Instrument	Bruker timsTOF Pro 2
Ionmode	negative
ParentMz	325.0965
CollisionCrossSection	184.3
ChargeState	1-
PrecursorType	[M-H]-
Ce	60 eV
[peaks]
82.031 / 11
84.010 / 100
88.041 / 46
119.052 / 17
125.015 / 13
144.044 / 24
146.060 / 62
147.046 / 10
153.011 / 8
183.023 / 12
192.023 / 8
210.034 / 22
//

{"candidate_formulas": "C15H19ClN2O4 (+1.4 ppm), C18H18ClF3 (-3.5 ppm), C16H22O3S2 (+8.4 ppm), C18H15FN2O3 (-8.9 ppm); 63 CHNOPSFCl formulas within 10 ppm", "formula": "C15H19ClN2O4", "precursor_ion": "C15H18ClN2O4-", "fragments": "146.060 C9H8NO-, 88.041 C3H6NO2-, 84.010 C3H2NO2-", "rdbe": "7", "smiles": "Cc1ccc(C(=O)N2CC(O)C(N(C)CC(=O)O)C2)cc1Cl"}
